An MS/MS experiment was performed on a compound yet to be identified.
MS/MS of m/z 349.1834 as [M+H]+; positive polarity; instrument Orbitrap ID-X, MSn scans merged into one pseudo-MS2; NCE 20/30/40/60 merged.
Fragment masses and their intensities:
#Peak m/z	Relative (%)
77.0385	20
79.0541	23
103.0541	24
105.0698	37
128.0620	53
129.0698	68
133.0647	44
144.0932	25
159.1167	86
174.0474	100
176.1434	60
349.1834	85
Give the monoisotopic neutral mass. 348.1762
Deduce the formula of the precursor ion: C18H23F2N4O+
Which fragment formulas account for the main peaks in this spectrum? 174.0474 C6H6F2N3O+; 159.1167 C12H15+; 129.0698 C10H9+
Annotation, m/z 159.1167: C12H15+
What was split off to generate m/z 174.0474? C12H17N
Are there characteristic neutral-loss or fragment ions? 77.0385 = phenyl
Based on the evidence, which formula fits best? C18H22F2N4O
How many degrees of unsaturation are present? 9
What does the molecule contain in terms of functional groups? urea, benzene ring, pyrrolidine, pyrazole
Predicted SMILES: Cc1cc(C)cc(C2CCN(C(=O)Nc3cnn(CC(F)F)c3)C2)c1
